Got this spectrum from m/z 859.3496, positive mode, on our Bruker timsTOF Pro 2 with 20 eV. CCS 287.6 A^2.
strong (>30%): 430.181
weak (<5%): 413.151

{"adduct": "[2M+H]+", "neutral_mass": "429.1722", "formula": "C22H27N3O4S", "rdbe": "11"}
